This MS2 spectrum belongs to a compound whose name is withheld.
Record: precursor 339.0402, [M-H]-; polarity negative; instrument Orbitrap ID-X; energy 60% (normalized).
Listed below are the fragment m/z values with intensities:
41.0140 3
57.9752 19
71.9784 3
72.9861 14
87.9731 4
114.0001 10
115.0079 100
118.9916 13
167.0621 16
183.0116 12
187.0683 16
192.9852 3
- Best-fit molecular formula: C10H14F2N4O3S2
- Known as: 3,3-difluoro-N-(5-methanesulfonamido-1,3,4-thiadiazol-2-yl)cyclohexane-1-carboxamide
- What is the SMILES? CS(=O)(=O)Nc1nnc(NC(=O)C2CCCC(F)(F)C2)s1
